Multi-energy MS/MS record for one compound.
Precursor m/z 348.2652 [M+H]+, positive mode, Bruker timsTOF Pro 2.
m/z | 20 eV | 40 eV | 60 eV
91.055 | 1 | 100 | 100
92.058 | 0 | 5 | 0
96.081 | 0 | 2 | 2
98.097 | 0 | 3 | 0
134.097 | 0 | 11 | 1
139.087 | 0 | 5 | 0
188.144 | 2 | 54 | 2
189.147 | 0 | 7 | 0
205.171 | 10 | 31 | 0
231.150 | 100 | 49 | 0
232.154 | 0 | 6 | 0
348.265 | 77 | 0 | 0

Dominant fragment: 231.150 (C14H19N2O+) at low energy, 91.055 (C7H7+) at high energy.
1. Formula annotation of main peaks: 231.150 C14H19N2O+, 205.171 C13H21N2+, 188.144 C13H18N+, 134.097 C9H12N+, 91.055 C7H7+
2. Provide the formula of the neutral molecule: C20H33N3O2
3. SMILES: CC(C)C(C)(CO)NC(=O)NCC1CCCN(Cc2ccccc2)C1
